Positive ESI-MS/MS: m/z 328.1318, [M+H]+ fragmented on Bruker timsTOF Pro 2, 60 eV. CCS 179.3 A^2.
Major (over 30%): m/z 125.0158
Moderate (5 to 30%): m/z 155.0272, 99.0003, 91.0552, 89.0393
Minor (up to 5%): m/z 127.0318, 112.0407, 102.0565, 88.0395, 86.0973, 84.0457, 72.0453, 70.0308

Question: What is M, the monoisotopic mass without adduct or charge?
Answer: 327.1237
Question: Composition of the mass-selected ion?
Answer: C16H23ClNO4+
Question: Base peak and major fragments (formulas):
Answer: 155.0272 C8H8ClO+, 125.0158 C7H6Cl+, 99.0003 C5H4Cl+, 91.0552 C7H7+, 89.0393 C7H5+
Question: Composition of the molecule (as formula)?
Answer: C16H22ClNO4
Question: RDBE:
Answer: 6
Question: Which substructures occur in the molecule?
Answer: carboxylic acid, amide, benzene ring, aryl chloride
Question: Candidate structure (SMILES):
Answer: Cc1c(Cl)cccc1OCC(=O)N(CCC(=O)O)CC(C)C
Question: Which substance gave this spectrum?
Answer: 3-[2-(3-chloro-2-methylphenoxy)-N-(2-methylpropyl)acetamido]propanoic acid
